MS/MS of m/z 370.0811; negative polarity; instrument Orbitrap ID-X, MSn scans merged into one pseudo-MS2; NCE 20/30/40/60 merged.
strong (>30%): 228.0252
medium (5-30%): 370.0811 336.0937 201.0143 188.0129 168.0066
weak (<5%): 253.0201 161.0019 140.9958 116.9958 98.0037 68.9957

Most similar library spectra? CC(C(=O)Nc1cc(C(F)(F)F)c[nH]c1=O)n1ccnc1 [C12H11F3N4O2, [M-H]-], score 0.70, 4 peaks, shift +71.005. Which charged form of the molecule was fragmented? [M-H]-. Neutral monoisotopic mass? 371.0891. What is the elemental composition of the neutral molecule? C14H15F6N3S. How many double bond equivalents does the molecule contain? 6. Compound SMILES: FC(F)(F)c1cc(NC(=S)NCC2CCCN2)cc(C(F)(F)F)c1.
